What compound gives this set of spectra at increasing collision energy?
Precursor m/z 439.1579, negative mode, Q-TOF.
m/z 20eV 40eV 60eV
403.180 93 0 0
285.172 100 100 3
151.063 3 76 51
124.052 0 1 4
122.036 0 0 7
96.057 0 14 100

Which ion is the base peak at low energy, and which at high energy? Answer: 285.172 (C16H21N4O-) and 96.057 (C4H6N3-), respectively.
{"adduct": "[M+Cl]-", "formula": "C20H28N4O3S", "smiles": "N(C(=O)CNC(C)(C)c1cccc(C)c1)c1cc(C)nn1C1CCS(=O)(=O)C1"}
